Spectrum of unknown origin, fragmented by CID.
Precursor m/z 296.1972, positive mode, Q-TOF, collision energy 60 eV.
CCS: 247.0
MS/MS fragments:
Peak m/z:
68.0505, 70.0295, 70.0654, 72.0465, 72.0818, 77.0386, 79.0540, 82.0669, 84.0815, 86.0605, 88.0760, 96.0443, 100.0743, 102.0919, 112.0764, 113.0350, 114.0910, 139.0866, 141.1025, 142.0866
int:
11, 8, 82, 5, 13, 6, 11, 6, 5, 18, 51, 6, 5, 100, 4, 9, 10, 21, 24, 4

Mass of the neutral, [M+H]+ basis: 296.1972 - 1.0073 = 295.1899 Da
Searched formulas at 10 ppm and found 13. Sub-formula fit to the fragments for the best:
C15H25N3O3 +1.1 ppm, 96%
C8H25N9OS -1.2 ppm, 84%
C9H26N7O2P +4.6 ppm, 84%
C8H22FN9O2 +6.3 ppm, 84%
C13H24F3N3O +9.4 ppm, 82%
The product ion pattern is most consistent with C15H25N3O3 (mass error +1.1 ppm, RDBE 5).
Peak-by-peak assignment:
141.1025 C7H13N2O+, loss of C8H13NO2
139.0866 C7H11N2O+, loss of C8H15NO2
102.0919 C5H12NO+, loss of C10H14N2O2
88.0760 C4H10NO+, loss of C11H16N2O2
86.0605 C4H8NO+, loss of C11H18N2O2
79.0540 C6H7+, loss of C9H19N3O3
72.0818 C4H10N+, loss of C11H16N2O3
70.0654 C4H8N+, loss of C11H18N2O3
68.0505 C4H6N+, loss of C11H20N2O3
Note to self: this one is C#CC(NC(=O)N1CCCN(CCOC)C(=O)C1)C(C)C, C15H25N3O3.
